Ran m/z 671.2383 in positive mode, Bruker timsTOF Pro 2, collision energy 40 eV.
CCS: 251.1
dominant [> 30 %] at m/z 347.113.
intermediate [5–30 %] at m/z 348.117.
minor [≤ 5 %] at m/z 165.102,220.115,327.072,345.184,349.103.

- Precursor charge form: [2M+Na]+
- What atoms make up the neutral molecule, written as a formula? C16H21ClN2O3
- Assigned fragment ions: 347.113 C16H21ClN2NaO3+
- What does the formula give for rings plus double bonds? 7
- List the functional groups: amide; benzene ring; piperidine; aryl chloride
- Deduced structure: CC1CCN(C(=O)C(C)Oc2cccc(Cl)c2)C(C(N)=O)C1
